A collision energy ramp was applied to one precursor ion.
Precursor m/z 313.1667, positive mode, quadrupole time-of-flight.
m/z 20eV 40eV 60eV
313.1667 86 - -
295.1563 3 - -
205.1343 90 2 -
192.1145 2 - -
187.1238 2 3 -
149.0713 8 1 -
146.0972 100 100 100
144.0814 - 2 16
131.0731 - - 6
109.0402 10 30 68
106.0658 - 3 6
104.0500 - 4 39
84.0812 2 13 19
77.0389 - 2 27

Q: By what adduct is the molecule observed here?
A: [M+H]+
Q: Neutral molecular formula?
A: C17H20N4O2
Q: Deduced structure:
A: Cc1cc(C(=O)N(C)C2CCCN(c3ccccc3)C2=O)[nH]n1
Q: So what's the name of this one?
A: N,3-dimethyl-N-(2-oxo-1-phenylpiperidin-3-yl)-1H-pyrazole-5-carboxamide
